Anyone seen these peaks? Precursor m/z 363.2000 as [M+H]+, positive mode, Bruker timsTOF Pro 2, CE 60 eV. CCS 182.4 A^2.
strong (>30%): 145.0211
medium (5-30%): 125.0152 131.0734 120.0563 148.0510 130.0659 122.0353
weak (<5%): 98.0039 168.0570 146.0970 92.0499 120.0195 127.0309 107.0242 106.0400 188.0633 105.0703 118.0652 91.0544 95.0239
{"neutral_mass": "362.1918", "formula": "C19H24F2N4O", "smiles": "CC(C)Cn1ncc(C(=O)N2CCN(C)c3ccccc3C2)c1C(F)F"}
